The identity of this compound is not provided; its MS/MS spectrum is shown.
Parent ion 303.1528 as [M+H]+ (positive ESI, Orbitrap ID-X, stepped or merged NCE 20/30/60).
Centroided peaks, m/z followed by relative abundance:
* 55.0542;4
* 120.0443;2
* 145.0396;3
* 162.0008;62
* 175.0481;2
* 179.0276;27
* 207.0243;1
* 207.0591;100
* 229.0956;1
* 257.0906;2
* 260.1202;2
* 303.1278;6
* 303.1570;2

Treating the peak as [M+H]+ leaves a neutral of 303.1528 - 1.0073 = 302.1455 Da.
Only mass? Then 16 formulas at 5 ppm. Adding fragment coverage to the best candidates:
C9H24ClFN6S -0.2 ppm, 95%
C17H22N2OS +0.8 ppm, 96%
C9H18N8O4 +1.4 ppm, 94%
Formula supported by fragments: C17H22N2OS, +0.8 ppm, RDBE 8.
Fragment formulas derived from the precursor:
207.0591 C10H11N2OS+, loss of C7H12
179.0276 C8H7N2OS+, loss of C9H16
162.0008 C8H4NOS+, loss of C9H19N
145.0396 C8H5N2O+, loss of C9H18S
55.0542 C4H7+, loss of C13H16N2OS
Fragment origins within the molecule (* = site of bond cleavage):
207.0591 *n1c(SCC)nc2ccccc2c1=O
179.0276 *Sc1nc2ccccc2c(=O)n1*
145.0396 *c1nc2ccccc2c(=O)n1*
The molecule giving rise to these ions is CCSc1nc2ccccc2c(=O)n1C1CCC(C)CC1 (C17H22N2OS).
